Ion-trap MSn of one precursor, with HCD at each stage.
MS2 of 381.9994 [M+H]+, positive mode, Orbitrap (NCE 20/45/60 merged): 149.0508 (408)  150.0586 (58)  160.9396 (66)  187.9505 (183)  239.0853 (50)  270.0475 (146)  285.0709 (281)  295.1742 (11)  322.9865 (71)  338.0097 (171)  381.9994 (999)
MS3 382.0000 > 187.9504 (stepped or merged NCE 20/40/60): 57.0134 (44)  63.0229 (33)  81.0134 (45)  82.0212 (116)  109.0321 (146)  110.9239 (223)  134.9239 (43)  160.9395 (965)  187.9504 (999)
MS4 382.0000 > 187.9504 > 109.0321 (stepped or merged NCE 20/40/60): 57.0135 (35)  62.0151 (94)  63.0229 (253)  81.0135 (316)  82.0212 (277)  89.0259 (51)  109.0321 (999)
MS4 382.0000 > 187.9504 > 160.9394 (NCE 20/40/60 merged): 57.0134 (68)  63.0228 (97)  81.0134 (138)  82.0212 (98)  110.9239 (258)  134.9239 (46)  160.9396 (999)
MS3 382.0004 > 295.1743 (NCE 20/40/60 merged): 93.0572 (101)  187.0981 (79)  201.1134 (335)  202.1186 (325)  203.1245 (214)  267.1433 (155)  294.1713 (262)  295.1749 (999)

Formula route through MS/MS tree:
C15H11BrF2N3O2+ -(C9H7FN2O2)-> C6H4BrFN+ -(Br)-> C6H4FN+
C15H11BrF2N3O2+ -(C9H7FN2O2)-> C6H4BrFN+ -(CHN)-> C5H3BrF+
{"formula": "C15H10BrF2N3O2", "smiles": "Cn1cnc2c(F)c(Nc3ccc(Br)cc3F)c(C(=O)O)cc21"}
